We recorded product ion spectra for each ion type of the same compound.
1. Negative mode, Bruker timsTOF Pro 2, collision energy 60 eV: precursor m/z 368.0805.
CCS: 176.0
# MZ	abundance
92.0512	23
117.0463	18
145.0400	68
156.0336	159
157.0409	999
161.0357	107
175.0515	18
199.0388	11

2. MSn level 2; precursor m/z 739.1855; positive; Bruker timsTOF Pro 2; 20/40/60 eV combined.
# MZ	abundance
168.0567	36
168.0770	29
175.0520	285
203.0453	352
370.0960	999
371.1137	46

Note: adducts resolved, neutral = 369.0878 from 368.0805 as [M-H]-; 369.0891 from 739.1855 as [2M+H]+.
Q: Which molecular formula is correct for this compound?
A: C19H16ClN3O3
Q: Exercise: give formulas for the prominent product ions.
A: from the [M-H]- precursor, 161.0357 C8H5N2O2-; 157.0409 C9H5N2O-; 145.0400 C8H5N2O-
Q: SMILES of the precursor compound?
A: O=C(Cn1c(=O)[nH]c2ccccc2c1=O)N1CCc2c(Cl)cccc2C1
